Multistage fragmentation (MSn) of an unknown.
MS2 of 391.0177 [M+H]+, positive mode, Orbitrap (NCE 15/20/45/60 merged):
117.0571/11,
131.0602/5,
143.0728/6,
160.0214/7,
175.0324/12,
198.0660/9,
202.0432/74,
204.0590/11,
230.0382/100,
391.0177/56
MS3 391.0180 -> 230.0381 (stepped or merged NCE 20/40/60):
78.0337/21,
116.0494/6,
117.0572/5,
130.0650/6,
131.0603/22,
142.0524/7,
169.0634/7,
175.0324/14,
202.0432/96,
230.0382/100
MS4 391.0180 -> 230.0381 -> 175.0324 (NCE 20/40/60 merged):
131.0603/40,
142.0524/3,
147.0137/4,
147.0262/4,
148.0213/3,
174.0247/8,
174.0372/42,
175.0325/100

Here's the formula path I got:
C17H13Cl2N4OS+ -(C6H5Cl2N)-> C11H8N3OS+ -(C2HNO)-> C9H7N2S+
1. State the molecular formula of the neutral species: C17H12Cl2N4OS
2. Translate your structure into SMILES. O=C(CSc1ccc(-c2cccnc2)nn1)Nc1cc(Cl)ccc1Cl
